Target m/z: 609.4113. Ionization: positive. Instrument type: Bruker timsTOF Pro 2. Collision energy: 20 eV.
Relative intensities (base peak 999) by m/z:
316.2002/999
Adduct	[2M+Na]+
Neutral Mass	293.2103
Formula	C16H27N3O2
Fragments	316.2002 C16H27N3NaO2+
